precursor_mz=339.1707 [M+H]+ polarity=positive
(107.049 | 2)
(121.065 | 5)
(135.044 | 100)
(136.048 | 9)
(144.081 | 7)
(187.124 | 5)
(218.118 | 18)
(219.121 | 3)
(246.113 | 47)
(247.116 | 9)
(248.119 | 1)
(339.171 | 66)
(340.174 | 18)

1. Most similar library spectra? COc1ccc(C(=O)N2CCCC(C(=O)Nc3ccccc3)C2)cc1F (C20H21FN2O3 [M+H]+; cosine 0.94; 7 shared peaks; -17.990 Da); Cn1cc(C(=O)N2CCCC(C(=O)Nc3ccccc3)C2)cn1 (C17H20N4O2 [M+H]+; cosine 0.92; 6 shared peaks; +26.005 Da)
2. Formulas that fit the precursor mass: C20H22N2O3 (+1.1 ppm), C18H24F2N2S (+1.8 ppm), C10H23FN8O2S (-4.3 ppm), C17H26N2O3S (-8.8 ppm), C15H20F2N6O (-9.6 ppm); 45 CHNOPSFCl formulas within 10 ppm
3. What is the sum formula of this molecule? C20H22N2O3
4. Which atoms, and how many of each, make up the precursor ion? C20H23N2O3+
5. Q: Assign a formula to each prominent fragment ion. 246.113 C14H16NO3+; 218.118 C13H16NO2+; 187.124 C12H15N2+; 144.081 C10H10N+; 135.044 C8H7O2+
6. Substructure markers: 135.044 = methylenedioxybenzyl or methoxybenzoyl
7. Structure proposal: COc1cccc(C(=O)N2CCC(C(=O)Nc3ccccc3)CC2)c1
8. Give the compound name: 1-(3-methoxybenzoyl)-N-phenylpiperidine-4-carboxamide
9. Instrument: Bruker timsTOF Pro 2
10. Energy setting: 20 eV
11. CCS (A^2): 186.1
